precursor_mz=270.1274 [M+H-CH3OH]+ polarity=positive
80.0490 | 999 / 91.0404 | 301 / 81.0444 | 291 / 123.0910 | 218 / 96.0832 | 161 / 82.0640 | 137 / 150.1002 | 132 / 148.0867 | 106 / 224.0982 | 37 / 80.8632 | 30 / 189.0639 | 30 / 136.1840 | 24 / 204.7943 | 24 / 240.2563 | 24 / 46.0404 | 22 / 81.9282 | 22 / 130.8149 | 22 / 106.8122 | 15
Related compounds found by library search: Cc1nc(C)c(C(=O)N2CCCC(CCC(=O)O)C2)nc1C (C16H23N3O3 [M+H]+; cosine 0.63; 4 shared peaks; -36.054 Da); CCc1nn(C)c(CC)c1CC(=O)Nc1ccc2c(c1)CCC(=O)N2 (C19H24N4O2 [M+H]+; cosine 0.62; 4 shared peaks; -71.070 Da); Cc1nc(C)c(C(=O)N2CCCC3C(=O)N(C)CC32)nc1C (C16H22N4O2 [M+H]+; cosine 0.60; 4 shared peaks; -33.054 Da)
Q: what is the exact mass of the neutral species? 301.1460
Proposed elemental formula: C13H23N3O3S
Record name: 5-(2-methoxy-2-methylpropanesulfonyl)-1-methyl-1H,4H,5H,6H,7H,8H-pyrazolo[4,3-c]azepine
SMILES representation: COC(C)(C)CS(=O)(=O)N1CCCc2c(cnn2C)C1
Instrument: Bruker timsTOF Pro 2
Collision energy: 60 eV
Collision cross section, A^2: 161.5
